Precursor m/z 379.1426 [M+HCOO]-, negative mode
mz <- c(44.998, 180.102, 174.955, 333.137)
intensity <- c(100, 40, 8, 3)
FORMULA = C18H23ClN2O2
PRECURSOR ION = C19H24ClN2O4-
FRAGMENTS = 333.137 C18H22ClN2O2-
RDBE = 8
SMILES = Cc1ccc(N2CC(C(=O)NC3CCCCC3)CC2=O)cc1Cl
INSTRUMENT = Orbitrap ID-X
COLLISION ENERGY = NCE 20
